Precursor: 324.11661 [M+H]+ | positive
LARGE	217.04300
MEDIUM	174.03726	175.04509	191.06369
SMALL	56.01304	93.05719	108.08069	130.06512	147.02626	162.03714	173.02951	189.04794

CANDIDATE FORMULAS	C18H17N3OS (+0.3 ppm), C15H15F2N3O3 (+3.7 ppm), C9H18ClN7O4 (-4.8 ppm), C10H21F3NO5P (-5.0 ppm); 26 CHNOPSFCl formulas within 5 ppm
FORMULA	C18H17N3OS
FRAGMENTS	217.04300 C11H9N2OS+, 191.06369 C10H11N2S+, 175.04509 C10H9NS+, 174.03726 C10H8NS+, 56.01304 C2H2NO+
SMILES	Cc1cccc(NC(=O)NCc2cncc(-c3ccsc3)c2)c1
INSTRUMENT	Orbitrap ID-X
COLLISION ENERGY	NCE 60%
